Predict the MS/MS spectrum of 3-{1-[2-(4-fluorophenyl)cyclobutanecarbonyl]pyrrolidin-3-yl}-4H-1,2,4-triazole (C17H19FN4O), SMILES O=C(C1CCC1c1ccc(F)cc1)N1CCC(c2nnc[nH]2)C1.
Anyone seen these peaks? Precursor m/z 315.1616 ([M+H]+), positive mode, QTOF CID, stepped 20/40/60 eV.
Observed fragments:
- big peaks: 139.0987	193.1095 [C9H13N4O+]	315.1626 [C17H20FN4O+]
- mid-size peaks: 110.0721	137.0835
- small peaks: 151.0987
